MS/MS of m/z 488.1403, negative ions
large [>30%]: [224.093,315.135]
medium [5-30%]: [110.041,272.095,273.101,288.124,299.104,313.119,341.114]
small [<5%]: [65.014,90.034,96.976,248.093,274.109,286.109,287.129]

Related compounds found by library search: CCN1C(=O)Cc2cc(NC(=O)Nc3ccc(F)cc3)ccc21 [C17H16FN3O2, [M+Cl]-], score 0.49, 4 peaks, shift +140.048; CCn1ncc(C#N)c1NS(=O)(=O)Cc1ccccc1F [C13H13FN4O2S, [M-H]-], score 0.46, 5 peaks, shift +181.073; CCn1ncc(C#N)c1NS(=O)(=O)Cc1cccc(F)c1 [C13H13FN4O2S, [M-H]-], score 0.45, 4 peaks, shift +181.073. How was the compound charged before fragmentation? [M+Cl]-. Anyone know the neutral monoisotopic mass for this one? 453.1713. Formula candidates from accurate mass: C11H32ClN9O4S2 (+0.4 ppm), C25H20FN7O (-1.0 ppm), C16H23N9O7 (-2.5 ppm), C24H33ClFNS2 (-4.0 ppm); 109 CHNOPSFCl formulas within 5 ppm. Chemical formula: C25H20FN7O. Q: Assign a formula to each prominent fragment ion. 341.114 C19H13N6O-; 315.135 C18H15N6-; 299.104 C17H11N6-; 224.093 C12H10N5-; 110.041 C6H5FN-. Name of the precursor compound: SP-96. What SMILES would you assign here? Cn1cc(-c2ccc3c(Nc4cccc(NC(=O)Nc5cccc(F)c5)c4)ncnc3c2)cn1. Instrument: Orbitrap ID-X. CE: NCE 60%.
